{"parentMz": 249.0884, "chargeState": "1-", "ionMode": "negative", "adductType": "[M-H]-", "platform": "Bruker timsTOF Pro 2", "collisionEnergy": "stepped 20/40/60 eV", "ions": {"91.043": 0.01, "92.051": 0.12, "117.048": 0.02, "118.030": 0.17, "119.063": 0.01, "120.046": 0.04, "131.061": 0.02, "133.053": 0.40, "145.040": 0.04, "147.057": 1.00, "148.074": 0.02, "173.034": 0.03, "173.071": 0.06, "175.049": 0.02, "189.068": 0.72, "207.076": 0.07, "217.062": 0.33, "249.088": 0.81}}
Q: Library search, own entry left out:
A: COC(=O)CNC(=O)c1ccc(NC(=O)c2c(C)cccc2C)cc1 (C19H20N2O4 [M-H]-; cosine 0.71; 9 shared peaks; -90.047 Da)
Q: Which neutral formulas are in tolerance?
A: C12H14N2O4 (+1.3 ppm), C11H19ClO4 (-6.0 ppm), C12H17ClF2O (+8.3 ppm), C10H11FN6O (-8.6 ppm), C11H17F2O2P (+9.0 ppm); 16 CHNOPSFCl formulas within 10 ppm
Q: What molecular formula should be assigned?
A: C12H14N2O4
Q: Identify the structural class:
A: Organic acids and derivatives > Carboxylic acids and derivatives
Q: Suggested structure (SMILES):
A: COC(=O)CNC(=O)c1ccc(NC(C)=O)cc1
Q: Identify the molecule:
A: methyl 2-[(4-acetamidophenyl)formamido]acetate
